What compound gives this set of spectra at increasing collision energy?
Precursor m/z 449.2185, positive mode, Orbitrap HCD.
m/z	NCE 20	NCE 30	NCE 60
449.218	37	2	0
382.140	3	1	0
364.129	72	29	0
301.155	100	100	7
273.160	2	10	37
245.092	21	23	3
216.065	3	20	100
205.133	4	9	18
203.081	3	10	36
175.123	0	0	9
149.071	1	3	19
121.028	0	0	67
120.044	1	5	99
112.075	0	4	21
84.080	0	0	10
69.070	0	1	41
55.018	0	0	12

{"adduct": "[M+H]+", "fragments": "364.129 C20H18N3O4+; 273.160 C16H21N2O2+; 245.092 C13H13N2O3+; 216.065 C12H10NO3+; 205.133 C12H17N2O+; 203.081 C11H11N2O2+; 149.071 C8H9N2O+; 120.044 C7H6NO+", "formula": "C25H28N4O4", "smiles": "C(CC(=O)Nc1ccc(C(=O)N2CCCCC2)cc1)Cc1nc(-c2ccccc2OC)no1"}
